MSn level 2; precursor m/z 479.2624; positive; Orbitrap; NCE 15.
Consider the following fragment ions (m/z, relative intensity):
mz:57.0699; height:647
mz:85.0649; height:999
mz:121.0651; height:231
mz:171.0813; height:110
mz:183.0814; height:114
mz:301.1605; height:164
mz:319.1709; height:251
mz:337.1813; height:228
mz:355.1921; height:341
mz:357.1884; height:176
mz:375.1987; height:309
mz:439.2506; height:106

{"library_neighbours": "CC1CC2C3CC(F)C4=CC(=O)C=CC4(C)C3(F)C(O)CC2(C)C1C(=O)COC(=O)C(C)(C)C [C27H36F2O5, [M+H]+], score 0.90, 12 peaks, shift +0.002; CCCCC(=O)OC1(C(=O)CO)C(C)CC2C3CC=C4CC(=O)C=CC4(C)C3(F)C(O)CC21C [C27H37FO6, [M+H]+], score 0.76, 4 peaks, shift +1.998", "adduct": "[M+H]+", "candidate_formulas": "C23H44ClN2O2PS (+0.3 ppm), C16H35F4N8O2P (-1.1 ppm), C13H36FN10O6P (+2.2 ppm), C22H39F5O3S (+2.3 ppm), C27H36F2O5 (+4.3 ppm); 85 CHNOPSFCl formulas within 5 ppm", "formula": "C27H36F2O5", "fragments": "319.1709 C19H24FO3+, 85.0649 C5H9O+, 57.0699 C4H9+", "rdbe": "9", "class": "Pregnane steroids", "groups": "ester, ketone, alcohol, steroid-type tetracycle", "smiles": "CCCCC(=O)OCC(=O)C1C(C)CC2C3CC(F)C4=CC(=O)C=CC4(C)C3(F)C(O)CC21C", "name": "diflucortolone valerate"}
